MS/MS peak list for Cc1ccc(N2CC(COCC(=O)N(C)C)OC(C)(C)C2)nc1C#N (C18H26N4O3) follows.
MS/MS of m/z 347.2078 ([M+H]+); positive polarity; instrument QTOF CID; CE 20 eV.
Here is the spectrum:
[86.061, 4] [C4H8NO+]
[130.087, 2] [C6H12NO2+]
[142.087, 6] [C7H12NO2+]
[172.088, 7] [C10H10N3+]
[200.119, 3] [C12H14N3+]
[244.145, 37] [C14H18N3O+]
[275.151, 76] [C14H19N4O2+]
[302.151, 3] [C16H20N3O3+]
[329.198, 25] [C18H25N4O2+]
[347.208, 100] [C18H27N4O3+]
Ion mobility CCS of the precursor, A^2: 178.9
